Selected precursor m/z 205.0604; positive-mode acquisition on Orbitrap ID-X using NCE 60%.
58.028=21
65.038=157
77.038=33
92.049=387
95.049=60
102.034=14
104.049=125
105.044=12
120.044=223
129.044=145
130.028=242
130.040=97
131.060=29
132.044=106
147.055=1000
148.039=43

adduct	[M+H]+
formula	C10H8N2O3
fragments	147.055 C8H7N2O+, 130.028 C8H4NO+, 129.044 C8H5N2+, 77.038 C6H5+
groups	carboxylic acid, benzene ring, pyrimidine
smiles	n1(CC(=O)O)cnc2ccccc2c1=O
